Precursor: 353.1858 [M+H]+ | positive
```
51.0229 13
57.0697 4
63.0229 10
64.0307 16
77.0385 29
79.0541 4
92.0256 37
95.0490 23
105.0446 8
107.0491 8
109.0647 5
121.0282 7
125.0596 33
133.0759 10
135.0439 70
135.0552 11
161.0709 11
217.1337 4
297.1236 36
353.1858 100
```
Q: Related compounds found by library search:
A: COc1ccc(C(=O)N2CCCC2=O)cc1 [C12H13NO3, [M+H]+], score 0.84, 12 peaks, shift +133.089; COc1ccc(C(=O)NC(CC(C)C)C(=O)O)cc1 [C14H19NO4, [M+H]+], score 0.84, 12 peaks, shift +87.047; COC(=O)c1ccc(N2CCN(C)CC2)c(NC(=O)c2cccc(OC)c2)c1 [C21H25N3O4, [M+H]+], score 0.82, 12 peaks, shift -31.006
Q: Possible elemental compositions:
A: C21H24N2O3 (-0.5 ppm), C18H28ClF3O (+1.3 ppm), C14H24N8OS (-2.4 ppm), C16H24F4N2O2 (+3.2 ppm); 21 CHNOPSFCl formulas within 5 ppm
Q: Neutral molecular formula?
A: C21H24N2O3
Q: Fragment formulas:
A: 297.1236 C17H17N2O3+, 135.0439 C8H7O2+, 95.0490 C6H7O+, 92.0256 C6H4O+, 77.0385 C6H5+
Q: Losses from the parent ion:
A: C4H8 (butene) to 297.1236
Q: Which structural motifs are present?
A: amide; lactam; methoxy; benzene ring
Q: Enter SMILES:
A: COc1cccc(C(=O)Nc2ccc3c(c2)CCC(=O)N3CC(C)C)c1
Q: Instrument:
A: Orbitrap ID-X, MSn scans merged into one pseudo-MS2
Q: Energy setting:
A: merged NCE 20/40/45/60
